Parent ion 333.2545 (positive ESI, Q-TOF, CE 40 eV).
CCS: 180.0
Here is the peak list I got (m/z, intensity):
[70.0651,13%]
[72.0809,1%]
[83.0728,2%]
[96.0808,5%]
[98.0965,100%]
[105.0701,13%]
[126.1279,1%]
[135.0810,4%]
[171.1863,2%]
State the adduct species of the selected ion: [M+H]+
Monoisotopic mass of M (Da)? 332.2464
Which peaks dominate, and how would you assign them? 135.0810 C9H11O+; 105.0701 C8H9+; 98.0965 C6H12N+; 96.0808 C6H10N+; 70.0651 C4H8N+
What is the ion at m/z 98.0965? C6H12N+
Neutral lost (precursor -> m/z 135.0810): C11H22N2O
What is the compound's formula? C20H32N2O2
Which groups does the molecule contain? amide, methoxy, tertiary amine, benzene ring, piperidine
Give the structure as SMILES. COCc1cccc(CC(=O)N(CC(C)C)C2CCN(C)CC2)c1
